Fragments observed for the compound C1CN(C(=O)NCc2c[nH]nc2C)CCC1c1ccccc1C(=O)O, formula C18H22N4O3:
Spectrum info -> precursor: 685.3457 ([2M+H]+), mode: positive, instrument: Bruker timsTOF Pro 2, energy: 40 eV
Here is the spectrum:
232.0974; 100 "C13H14NO3+"
261.1239; 73 "C14H17N2O3+"
83.0612; 47 "C4H7N2+"
343.1777; 23 "C18H23N4O3+"
188.1075; 9 "C12H14NO+"
95.0604; 5 "C5H7N2+"
171.0813; 5 "C12H11O+"
249.1252; 5 "C13H17N2O3+"
206.1189; 5 "C12H16NO2+"
CCS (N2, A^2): 247.5
